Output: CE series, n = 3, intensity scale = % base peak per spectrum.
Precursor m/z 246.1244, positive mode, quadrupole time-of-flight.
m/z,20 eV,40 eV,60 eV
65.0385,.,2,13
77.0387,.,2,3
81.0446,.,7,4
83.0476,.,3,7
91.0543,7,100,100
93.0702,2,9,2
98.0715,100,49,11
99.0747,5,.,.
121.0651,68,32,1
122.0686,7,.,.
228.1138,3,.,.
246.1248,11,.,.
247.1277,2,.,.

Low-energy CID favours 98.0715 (C4H8N3+), whereas high-energy CID favours 91.0543 (C7H7+).
What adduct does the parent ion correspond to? [M+H]+
Which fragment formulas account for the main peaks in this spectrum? 121.0651 C8H9O+; 98.0715 C4H8N3+; 91.0543 C7H7+; 65.0385 C5H5+
Empirical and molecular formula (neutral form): C13H15N3O2
Structure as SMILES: COc1ccccc1CC(=O)Nc1ccn(C)n1
